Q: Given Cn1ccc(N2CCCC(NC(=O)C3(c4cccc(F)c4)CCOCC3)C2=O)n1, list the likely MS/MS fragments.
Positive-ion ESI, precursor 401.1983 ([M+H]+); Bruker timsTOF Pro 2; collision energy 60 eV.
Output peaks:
m/z: 150.1033 | I: 100 / m/z: 109.0459 | I: 94 / m/z: 149.0769 | I: 62 / m/z: 146.0536 | I: 26 / m/z: 135.0616 | I: 23 / m/z: 177.1140 | I: 20 / m/z: 123.0614 | I: 18 / m/z: 121.0457 | I: 17 / m/z: 161.0768 | I: 15 / m/z: 108.0567 | I: 13
m/z: 134.0535 | I: 10 / m/z: 103.0552 | I: 9 / m/z: 98.0723 | I: 9 / m/z: 129.0708 | I: 8 / m/z: 133.0458 | I: 7 / m/z: 110.0726 | I: 6 / m/z: 115.0555 | I: 5 / m/z: 148.0879 | I: 4 / m/z: 83.0302 | I: 3 / m/z: 178.0986 | I: 2
CCS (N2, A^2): 192.9
